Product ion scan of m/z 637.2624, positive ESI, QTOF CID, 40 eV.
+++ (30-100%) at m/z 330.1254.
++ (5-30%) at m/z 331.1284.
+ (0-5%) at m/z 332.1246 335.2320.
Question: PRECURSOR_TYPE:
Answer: [2M+Na]+
Question: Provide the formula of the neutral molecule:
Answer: C15H21N3O2S
